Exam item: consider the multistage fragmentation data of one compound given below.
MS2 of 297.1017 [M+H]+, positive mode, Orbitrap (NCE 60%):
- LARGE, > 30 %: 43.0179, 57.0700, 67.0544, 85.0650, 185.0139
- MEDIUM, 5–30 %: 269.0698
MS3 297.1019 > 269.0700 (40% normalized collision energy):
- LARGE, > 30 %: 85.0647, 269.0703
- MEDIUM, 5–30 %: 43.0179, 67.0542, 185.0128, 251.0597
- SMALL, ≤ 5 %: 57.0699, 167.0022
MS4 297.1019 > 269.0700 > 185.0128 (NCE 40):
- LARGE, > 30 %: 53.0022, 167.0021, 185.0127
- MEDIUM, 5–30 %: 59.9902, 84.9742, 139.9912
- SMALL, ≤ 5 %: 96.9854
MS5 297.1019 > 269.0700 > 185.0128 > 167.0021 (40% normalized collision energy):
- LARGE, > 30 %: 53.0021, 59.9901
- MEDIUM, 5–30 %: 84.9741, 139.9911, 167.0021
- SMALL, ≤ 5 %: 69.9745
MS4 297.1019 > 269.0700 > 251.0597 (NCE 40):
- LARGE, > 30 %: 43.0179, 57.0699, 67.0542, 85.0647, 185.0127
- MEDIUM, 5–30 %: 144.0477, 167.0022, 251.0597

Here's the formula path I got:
C12H17N4O3S+ -(C2H4)-> C10H13N4O3S+ -(C5H8O)-> C5H5N4O2S+ -(H2O)-> C5H3N4OS+
C12H17N4O3S+ -(C2H4)-> C10H13N4O3S+ -(H2O)-> C10H11N4O2S+
formula: C12H16N4O3S
smiles: C(Nc1nn2cnc(C(=O)OCC)c2s1)C1CCCO1
